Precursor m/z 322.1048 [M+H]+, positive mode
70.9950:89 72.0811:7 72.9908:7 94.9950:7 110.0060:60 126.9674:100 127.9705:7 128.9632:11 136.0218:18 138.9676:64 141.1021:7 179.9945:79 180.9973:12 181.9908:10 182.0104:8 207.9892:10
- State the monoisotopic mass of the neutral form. 321.0970
- Possible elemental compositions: C15H19N3OS2 (+1.8 ppm), C10H11F4N7O (+4.4 ppm), C7H18ClF2N7OS (+7.8 ppm); 62 CHNOPSFCl formulas within 10 ppm
- Give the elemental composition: C15H19N3OS2
- The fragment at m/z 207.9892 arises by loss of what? C6H14N2
- Number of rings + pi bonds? 8
- Which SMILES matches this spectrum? Cc1nc(-c2ccsc2)sc1C(=O)N1CCN(C)CC1C
- MS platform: Bruker timsTOF Pro 2
- Energy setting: 60 eV
- CCS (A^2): 179.4
